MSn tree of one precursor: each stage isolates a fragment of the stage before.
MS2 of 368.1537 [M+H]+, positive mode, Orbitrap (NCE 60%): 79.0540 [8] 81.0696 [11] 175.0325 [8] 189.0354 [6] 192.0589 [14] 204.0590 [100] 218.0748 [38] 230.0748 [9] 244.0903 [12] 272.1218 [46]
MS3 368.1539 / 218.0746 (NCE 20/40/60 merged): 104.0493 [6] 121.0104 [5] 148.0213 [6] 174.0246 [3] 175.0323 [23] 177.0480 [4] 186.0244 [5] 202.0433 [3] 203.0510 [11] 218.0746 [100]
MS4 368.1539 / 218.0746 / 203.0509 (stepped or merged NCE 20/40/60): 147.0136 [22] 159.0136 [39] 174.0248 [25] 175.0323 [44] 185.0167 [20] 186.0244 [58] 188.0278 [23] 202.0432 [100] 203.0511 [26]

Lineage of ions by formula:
C19H22N5OS+, minus C8H10N2O gives C11H12N3S+, minus CH3 gives C10H9N3S+
1. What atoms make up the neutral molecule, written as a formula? C19H21N5OS
2. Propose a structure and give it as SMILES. c1cnc(OCC2CCN(c3ncnc4sc5c(c34)CCC5)CC2)cn1
